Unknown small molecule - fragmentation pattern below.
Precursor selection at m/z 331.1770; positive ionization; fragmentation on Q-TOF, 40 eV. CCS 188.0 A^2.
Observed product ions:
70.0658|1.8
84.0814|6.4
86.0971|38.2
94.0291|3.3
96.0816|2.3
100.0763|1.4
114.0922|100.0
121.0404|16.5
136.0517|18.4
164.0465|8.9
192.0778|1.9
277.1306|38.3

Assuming [M+H]+, what neutral mass results? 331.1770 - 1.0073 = 330.1697 Da.
Formula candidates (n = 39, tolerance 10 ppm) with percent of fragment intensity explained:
C10H22N10OS -0.5 ppm, 100%
C17H22N4O3 +1.6 ppm, 100%
C14H23FN4O4 -1.8 ppm, 100%
C15H27N2O4P -3.4 ppm, 100%
C12H23ClN8O +4.2 ppm, 100%
Coverage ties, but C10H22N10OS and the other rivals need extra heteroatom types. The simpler C17H22N4O3 is right (+1.6 ppm; RDBE 9).
The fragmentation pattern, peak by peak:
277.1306 C13H17N4O3+, loss of C4H6
164.0465 C7H6N3O2+, loss of C10H17NO
136.0517 C6H6N3O+, loss of C11H17NO2
121.0404 C6H5N2O+, loss of C11H18N2O2
114.0922 C6H12NO+, loss of C11H11N3O2
94.0291 C5H4NO+, loss of C12H19N3O2
86.0971 C5H12N+, loss of C12H11N3O3
84.0814 C5H10N+, loss of C12H13N3O3
Fragment-to-structure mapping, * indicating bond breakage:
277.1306 *Oc1ccnc(-c2noc(C3CN(C)CC(C)O3)n2)c1
114.0922 *C1CN(C)CC(C)O1
94.0291 *Oc1ccnc(*)c1
86.0971 *CN(C)CC(*)C
Solution: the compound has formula C17H22N4O3 and SMILES CC1CN(C)CC(c2nc(-c3cc(OC4CCC4)ccn3)no2)O1.
